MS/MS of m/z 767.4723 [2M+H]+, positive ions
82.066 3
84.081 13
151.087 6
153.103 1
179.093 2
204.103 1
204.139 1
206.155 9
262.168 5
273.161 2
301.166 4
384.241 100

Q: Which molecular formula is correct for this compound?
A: C21H29N5O2
Q: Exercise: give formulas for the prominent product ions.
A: 384.241 C21H30N5O2+, 301.166 C16H21N4O2+, 262.168 C13H20N5O+, 206.155 C13H20NO+, 84.081 C5H10N+
Q: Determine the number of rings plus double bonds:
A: 10
Q: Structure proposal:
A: Cc1cccc(C)c1OC1CCN(C(=O)c2cn(C3CCNCC3)nn2)CC1
Q: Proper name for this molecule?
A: 4-(2,6-dimethylphenoxy)-1-[1-(piperidin-4-yl)-1H-1,2,3-triazole-4-carbonyl]piperidine
Q: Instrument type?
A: Bruker timsTOF Pro 2
Q: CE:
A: stepped 20/40/60 eV
Q: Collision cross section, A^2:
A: 295.0
